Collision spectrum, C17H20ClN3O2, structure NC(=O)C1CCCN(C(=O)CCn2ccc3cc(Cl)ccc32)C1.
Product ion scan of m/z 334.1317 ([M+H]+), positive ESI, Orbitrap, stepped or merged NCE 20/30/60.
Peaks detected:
BEGIN PEAKS
164.0261 <100>
112.0756 <61>
84.0806 <47>
129.1022 <38>
166.0863 <26>
334.1320 <25>
317.1054 <19>
183.1130 <18>
206.0369 <6>
111.0916 <5>
100.0755 <5>
127.0865 <4>
128.0494 <4>
124.0756 <4>
56.0494 <4>
69.0697 <4>
END PEAKS
